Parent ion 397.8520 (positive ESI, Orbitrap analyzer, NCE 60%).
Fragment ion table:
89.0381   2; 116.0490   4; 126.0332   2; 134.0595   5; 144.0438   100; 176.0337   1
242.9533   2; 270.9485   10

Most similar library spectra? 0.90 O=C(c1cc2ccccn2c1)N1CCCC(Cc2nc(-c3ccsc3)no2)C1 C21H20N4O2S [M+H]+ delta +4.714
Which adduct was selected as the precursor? [M+H]+
Monoisotopic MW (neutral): 396.8461
What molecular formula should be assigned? C9H5I2NO
What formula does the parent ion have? C9H6I2NO+
Which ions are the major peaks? 270.9485 C9H6INO+, 144.0438 C9H6NO+, 116.0490 C8H6N+
Does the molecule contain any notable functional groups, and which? phenol, benzene ring, pyridine
Best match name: iodoquinol
Structure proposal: Oc1c(I)cc(I)c2cccnc12
